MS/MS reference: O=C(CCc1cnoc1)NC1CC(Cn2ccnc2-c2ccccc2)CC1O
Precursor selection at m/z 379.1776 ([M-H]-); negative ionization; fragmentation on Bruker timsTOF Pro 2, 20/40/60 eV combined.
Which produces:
m/z (Th)|int %|ion
68.0145|6|C3H2NO-
143.0619|100|C9H7N2-
298.1562|5|C17H20N3O2-
310.1560|4|C18H20N3O2-
351.1833|17|C20H23N4O2-
379.1788|97|C21H23N4O3-
CCS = 196.2
